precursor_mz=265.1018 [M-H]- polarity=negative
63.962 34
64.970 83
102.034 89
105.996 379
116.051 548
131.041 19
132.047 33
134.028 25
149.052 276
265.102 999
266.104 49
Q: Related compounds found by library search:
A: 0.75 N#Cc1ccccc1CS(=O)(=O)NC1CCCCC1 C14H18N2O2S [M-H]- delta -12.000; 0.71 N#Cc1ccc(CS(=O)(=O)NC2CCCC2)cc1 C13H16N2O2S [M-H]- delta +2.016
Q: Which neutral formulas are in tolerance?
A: C13H18N2O2S (+0.7 ppm), C13H15F5 (-1.2 ppm), C10H16F2N2O4 (+4.7 ppm), C14H19O3P (+7.1 ppm), C10H17ClF2N4 (-7.2 ppm); 22 CHNOPSFCl formulas within 10 ppm
Q: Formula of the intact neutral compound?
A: C13H18N2O2S
Q: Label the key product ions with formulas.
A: 149.052 C5H11NO2S-, 116.051 C8H6N-, 105.996 C2H4NO2S-, 102.034 C7H4N-, 64.970 HO2S-
Q: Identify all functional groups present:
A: nitrile; sulfonamide; benzene ring
Q: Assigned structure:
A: CC(C)C(C)NS(=O)(=O)Cc1ccc(C#N)cc1
Q: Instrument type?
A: Bruker timsTOF Pro 2
Q: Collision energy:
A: 20/40/60 eV combined
Q: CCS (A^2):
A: 161.1
